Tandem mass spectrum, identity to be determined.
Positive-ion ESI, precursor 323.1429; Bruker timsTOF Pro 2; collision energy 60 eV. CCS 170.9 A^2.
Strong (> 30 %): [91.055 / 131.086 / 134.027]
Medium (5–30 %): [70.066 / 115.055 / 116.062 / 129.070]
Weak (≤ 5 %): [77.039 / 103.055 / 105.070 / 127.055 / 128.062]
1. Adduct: [M+H]+
2. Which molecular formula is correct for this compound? C16H22N2O3S
3. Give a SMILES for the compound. O=C(CCN1CCCS1(=O)=O)N1CCCC1c1ccccc1
4. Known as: 2-[3-oxo-3-(2-phenylpyrrolidin-1-yl)propyl]-1lambda6,2-thiazolidine-1,1-dione
